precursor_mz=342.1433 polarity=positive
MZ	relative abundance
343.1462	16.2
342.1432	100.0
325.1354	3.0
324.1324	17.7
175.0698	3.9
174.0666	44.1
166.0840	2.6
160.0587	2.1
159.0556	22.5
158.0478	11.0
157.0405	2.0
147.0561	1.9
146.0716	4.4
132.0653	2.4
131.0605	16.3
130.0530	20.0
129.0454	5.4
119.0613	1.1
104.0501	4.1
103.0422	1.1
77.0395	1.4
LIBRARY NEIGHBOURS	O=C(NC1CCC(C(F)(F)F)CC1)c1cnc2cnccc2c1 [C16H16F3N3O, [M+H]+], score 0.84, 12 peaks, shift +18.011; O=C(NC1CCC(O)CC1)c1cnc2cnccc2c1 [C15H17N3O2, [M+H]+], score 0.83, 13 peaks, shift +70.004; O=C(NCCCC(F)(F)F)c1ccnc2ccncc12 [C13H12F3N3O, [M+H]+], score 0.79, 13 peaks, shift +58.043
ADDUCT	[M+H]+
NEUTRAL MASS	341.1351
FORMULA	C16H18F3N3O2
FRAGMENTS	324.1324 C16H17F3N3O+, 174.0666 C9H8N3O+, 159.0556 C9H7N2O+, 158.0478 C9H6N2O+, 146.0716 C8H8N3+, 131.0605 C8H7N2+, 130.0530 C8H6N2+
GROUPS	amide, alcohol, benzene ring, imidazole, trifluoromethyl
SMILES	O=C(NC1CCC(C(F)(F)F)CC1)c1ccc2[nH]c(CO)nc2c1
NAME	2-(hydroxymethyl)-N-[4-(trifluoromethyl)cyclohexyl]-1H-1,3-benzodiazole-5-carboxamide
INSTRUMENT	Bruker timsTOF Pro 2
COLLISION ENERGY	stepped 20/40/60 eV
CCS	191.6
